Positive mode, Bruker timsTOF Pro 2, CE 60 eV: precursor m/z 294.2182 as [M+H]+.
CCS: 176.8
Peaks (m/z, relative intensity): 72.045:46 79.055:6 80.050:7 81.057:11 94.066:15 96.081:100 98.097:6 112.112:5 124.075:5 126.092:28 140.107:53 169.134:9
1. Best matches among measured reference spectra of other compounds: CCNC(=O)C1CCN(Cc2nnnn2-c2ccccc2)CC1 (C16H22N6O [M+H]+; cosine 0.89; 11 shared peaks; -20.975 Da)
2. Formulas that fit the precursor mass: C13H28FN3O3 (-1.9 ppm), C16H27N3O2 (+2.0 ppm), C14H32NO3P (-3.6 ppm), C11H28ClN7 (+5.0 ppm), C13H31N3O2S (-9.5 ppm); 8 CHNOPSFCl formulas within 10 ppm
3. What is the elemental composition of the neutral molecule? C16H27N3O2
4. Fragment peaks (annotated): 140.107 C8H14NO+; 126.092 C7H12NO+; 96.081 C6H10N+; 94.066 C6H8N+; 72.045 C3H6NO+
5. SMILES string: O=C(C1CCN(Cc2ncc(C(C)(C)C)o2)CC1)N(C)C
6. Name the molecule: 1-[(5-tert-butyl-1,3-oxazol-2-yl)methyl]-N,N-dimethylpiperidine-4-carboxamide
